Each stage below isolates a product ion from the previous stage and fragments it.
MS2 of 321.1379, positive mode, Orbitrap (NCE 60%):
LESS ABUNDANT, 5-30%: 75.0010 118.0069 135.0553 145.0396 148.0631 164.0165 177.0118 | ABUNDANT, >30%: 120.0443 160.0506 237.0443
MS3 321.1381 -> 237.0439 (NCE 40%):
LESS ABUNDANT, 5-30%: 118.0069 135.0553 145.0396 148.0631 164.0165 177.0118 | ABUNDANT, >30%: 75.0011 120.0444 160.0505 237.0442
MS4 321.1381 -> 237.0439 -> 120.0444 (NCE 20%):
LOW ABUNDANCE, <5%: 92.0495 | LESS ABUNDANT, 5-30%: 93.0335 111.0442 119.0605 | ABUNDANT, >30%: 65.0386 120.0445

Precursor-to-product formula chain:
C15H21N4O2S+ -(C6H12)-> C9H9N4O2S+
ADDUCT: [M+H]+
FORMULA: C15H20N4O2S
SMILES: CCCSc1n[nH]c(=O)nc1Nc1ccccc1OC(C)C
